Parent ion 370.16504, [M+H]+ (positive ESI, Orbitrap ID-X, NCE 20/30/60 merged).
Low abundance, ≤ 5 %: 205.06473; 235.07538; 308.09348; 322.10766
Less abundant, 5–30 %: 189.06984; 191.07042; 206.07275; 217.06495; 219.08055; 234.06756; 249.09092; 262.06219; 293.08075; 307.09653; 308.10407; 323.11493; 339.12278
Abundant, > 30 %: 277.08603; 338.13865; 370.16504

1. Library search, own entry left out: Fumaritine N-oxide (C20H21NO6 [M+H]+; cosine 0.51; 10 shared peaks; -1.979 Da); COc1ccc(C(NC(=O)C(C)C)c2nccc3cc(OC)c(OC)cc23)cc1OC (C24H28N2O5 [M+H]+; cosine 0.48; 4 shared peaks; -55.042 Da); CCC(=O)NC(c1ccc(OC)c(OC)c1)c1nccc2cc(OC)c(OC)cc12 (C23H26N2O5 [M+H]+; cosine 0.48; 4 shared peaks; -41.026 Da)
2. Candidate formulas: C17H19F4N5 (+0.3 ppm), C21H23NO5 (+0.4 ppm), C14H23N7O3S (-1.5 ppm), C15H24N5O4P (+3.2 ppm), C16H32ClNO2S2 (+4.0 ppm); 30 CHNOPSFCl formulas within 5 ppm
3. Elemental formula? C21H23NO5
4. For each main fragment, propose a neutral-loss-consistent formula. 338.13865 C20H20NO4+; 277.08603 C18H13O3+; 234.06756 C16H10O2+
5. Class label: Organoheterocyclic compounds / Benzazepines
6. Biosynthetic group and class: Alkaloids; Tyrosine alkaloids
7. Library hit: Fumaritridine
8. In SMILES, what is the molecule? COc1cc2c(cc1O)C1(OC)Cc3ccc4c(c3C1N(C)CC2)OCO4
